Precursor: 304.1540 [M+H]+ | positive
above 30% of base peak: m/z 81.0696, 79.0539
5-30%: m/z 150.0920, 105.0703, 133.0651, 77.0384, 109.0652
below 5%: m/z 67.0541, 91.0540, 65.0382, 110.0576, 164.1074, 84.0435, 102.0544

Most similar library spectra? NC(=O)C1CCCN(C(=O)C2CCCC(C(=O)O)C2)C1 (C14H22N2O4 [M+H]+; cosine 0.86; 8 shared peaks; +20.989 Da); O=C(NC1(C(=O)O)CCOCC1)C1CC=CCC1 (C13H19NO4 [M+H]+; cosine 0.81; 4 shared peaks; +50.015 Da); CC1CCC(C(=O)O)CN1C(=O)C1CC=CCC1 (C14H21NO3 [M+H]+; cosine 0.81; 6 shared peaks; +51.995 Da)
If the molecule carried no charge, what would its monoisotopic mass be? 303.1471
Molecular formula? C17H21NO4
Annotate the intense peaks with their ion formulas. 150.0920 C9H12NO+; 81.0696 C6H9+; 79.0539 C6H7+
Mass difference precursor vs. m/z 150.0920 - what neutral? C8H10O3
Which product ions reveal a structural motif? 77.0384 = phenyl
Best-matching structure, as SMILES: CC(COc1ccccc1)(NC(=O)C1CC1C1CC1)C(=O)O
MS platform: Bruker timsTOF Pro 2
Which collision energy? 40 eV
CCS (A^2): 176.5
